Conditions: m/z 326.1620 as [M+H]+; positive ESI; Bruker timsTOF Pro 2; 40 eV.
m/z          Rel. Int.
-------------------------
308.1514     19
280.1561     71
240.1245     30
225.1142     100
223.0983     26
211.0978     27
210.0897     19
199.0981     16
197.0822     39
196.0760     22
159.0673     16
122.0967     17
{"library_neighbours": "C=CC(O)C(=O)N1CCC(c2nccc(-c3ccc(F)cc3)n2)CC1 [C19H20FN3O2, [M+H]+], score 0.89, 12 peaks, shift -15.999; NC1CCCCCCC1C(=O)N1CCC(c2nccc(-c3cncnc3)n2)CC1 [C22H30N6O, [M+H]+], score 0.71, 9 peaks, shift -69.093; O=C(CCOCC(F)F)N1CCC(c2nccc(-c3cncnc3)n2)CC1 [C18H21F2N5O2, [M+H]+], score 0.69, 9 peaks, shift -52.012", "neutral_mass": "325.1539", "formula": "C17H19N5O2", "fragments": "280.1561 C16H18N5+, 225.1142 C13H13N4+, 197.0822 C11H9N4+", "smiles": "n1ccc(-c2cncnc2)nc1C1CCN(C(=O)C(O)C=C)CC1"}
